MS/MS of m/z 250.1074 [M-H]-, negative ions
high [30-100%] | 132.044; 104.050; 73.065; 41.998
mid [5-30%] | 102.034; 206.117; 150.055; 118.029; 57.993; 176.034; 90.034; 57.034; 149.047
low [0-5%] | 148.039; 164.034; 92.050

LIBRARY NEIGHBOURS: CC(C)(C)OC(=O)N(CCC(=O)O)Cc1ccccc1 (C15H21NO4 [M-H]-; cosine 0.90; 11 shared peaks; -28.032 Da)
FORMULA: C13H17NO4
FRAGMENTS: 132.044 C8H6NO-, 104.050 C7H6N-, 102.034 C7H4N-, 73.065 C4H9O-, 41.998 CNO-
RDBE: 6
CLASS: Carboxylic acids and derivatives
SMILES: c1ccccc1C(NC(=O)OC(C)(C)C)C(=O)O
NAME: Boc-Phg-OH
INSTRUMENT: Orbitrap ID-X
COLLISION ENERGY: NCE 20
